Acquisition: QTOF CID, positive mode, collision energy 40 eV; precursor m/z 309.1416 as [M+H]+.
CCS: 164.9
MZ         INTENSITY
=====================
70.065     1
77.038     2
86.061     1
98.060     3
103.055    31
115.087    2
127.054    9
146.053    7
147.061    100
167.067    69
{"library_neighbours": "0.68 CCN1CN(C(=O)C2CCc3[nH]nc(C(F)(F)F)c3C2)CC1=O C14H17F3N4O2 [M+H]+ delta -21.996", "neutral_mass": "308.1336", "candidate_formulas": "C16H18F2N2O2 (+2.2 ppm), C13H25ClN2O2S (+5.8 ppm), C11H21FN4O3S (+8.1 ppm), C11H16F4N6 (-9.5 ppm); 32 CHNOPSFCl formulas within 10 ppm", "formula": "C16H18F2N2O2", "precursor_ion": "C16H19F2N2O2+", "fragments": "167.067 C10H9F2+; 147.061 C10H8F+; 146.053 C10H7F+; 127.054 C10H7+; 103.055 C8H7+; 98.060 C5H8NO+", "name": "1-(3,3-difluoro-1-phenylcyclobutanecarbonyl)pyrrolidine-3-carboxamide", "smiles": "NC(=O)C1CCN(C(=O)C2(c3ccccc3)CC(F)(F)C2)C1"}
